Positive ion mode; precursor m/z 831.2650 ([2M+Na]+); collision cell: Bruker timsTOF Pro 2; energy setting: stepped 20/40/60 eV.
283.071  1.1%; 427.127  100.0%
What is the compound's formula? C23H20N2O5. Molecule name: N-[3-({[1-(1-benzofuran-2-yl)ethyl]carbamoyl}methoxy)phenyl]furan-2-carboxamide. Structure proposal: CC(NC(=O)COc1cccc(NC(=O)c2ccco2)c1)c1cc2ccccc2o1.
